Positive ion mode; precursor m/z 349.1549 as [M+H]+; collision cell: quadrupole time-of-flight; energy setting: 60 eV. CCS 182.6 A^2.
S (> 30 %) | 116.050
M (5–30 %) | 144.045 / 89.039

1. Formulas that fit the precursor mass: C14H25F4O3P (-0.3 ppm), C21H20N2O3 (+0.7 ppm), C20H25ClO3 (-4.6 ppm), C10H22F2N4O7 (+5.7 ppm); 70 CHNOPSFCl formulas within 10 ppm
2. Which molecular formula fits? C21H20N2O3
3. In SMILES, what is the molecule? O=C(c1cccc2cc[nH]c12)N1CCC(C(=O)O)(c2ccccc2)CC1
